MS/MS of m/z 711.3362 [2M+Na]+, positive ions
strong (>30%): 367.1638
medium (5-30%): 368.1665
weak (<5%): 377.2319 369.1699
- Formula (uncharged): C19H24N2O4
- Instrument: Bruker timsTOF Pro 2
- CE: stepped 20/40/60 eV
- CCS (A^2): 275.0
